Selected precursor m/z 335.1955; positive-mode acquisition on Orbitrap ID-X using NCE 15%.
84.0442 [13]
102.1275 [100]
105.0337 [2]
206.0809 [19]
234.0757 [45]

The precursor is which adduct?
[M+H]+
Predicted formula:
C18H26N2O4
Fragmentation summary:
234.0757 C12H12NO4+; 206.0809 C11H12NO3+; 102.1275 C6H16N+; 84.0442 C4H6NO+
Which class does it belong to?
Amino acids, peptides, and analogues
Top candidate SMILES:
CCCN(CCC)C(=O)C(CCC(=O)O)NC(=O)c1ccccc1
Name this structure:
proglumide
